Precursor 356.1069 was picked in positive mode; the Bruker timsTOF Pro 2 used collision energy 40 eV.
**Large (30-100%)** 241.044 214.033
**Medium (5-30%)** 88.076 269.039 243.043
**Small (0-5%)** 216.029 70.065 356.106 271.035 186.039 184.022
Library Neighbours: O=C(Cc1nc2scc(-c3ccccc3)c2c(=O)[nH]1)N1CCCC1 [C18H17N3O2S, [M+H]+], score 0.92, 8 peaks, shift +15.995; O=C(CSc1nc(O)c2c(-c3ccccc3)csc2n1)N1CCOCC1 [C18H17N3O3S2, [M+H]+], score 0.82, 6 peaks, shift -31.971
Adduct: [M+H]+
Formula: C18H17N3O3S
Fragments: 269.039 C14H9N2O2S+, 241.044 C13H9N2OS+, 88.076 C4H10NO+
Smiles: O=C(Cc1nc2scc(-c3ccccc3)c2c(=O)[nH]1)N1CCOCC1
